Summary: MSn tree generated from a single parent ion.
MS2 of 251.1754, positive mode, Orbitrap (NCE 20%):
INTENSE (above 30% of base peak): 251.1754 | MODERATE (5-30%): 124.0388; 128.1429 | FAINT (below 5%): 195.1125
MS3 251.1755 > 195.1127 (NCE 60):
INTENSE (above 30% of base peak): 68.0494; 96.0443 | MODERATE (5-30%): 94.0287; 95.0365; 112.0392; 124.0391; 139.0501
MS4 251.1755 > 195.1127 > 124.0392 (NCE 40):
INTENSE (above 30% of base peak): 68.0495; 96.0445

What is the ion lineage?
C14H23N2O2+ -(C4H8)-> C10H15N2O2+ -(C4H9N)-> C6H6NO2+
Q: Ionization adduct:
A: [M+H]+
Q: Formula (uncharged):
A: C14H22N2O2
Q: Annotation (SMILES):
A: CC(C)CN(CC(C)C)C(=O)c1cncc(O)c1
